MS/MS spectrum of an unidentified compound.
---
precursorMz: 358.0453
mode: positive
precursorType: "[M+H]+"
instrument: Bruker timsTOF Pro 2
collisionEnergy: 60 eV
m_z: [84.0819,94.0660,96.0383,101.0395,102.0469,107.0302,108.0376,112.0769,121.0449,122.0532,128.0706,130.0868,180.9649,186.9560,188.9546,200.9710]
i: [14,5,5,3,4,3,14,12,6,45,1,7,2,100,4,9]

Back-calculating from [M+H]+, 358.0453 - 1.0073 yields a neutral mass of 357.0380 Da.
The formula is C15H17BrFNO3 (+1.2 ppm, RDBE 7).
What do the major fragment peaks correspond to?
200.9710 C8H7BrF+, loss of C7H11NO3
186.9560 C7H5BrF+, loss of C8H13NO3
130.0868 C6H12NO2+, loss of C9H6BrFO
122.0532 C8H7F+, loss of C7H11BrNO3
112.0769 C6H10NO+, loss of C9H8BrFO2
108.0376 C7H5F+, loss of C8H13BrNO3
84.0819 C5H10N+, loss of C10H8BrFO3; tetrahydropyridinium (piperidine type)
Confirmed: O=C(O)C1CCN(C(=O)CCc2ccc(Br)cc2F)CC1 (C15H17BrFNO3).
Alternative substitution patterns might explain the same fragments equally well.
